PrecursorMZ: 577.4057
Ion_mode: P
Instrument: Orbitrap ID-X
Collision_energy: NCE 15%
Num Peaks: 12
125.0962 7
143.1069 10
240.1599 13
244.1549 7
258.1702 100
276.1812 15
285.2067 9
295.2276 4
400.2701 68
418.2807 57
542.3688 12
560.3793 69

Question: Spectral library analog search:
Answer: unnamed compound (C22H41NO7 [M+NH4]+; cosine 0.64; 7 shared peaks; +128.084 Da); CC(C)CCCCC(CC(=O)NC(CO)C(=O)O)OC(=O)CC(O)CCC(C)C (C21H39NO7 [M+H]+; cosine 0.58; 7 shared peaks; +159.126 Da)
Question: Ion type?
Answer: [M+NH4]+
Question: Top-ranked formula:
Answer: C29H53NO9
Question: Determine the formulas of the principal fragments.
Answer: 560.3793 C29H54NO9+, 418.2807 C21H40NO7+, 400.2701 C21H38NO6+, 276.1812 C13H26NO5+, 258.1702 C13H24NO4+
Question: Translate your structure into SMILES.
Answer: CC(C)CCCCC(CC(=O)NC(CO)C(=O)O)OC(=O)CC(CCC(C)C)OC(=O)CC(O)CCC(C)C
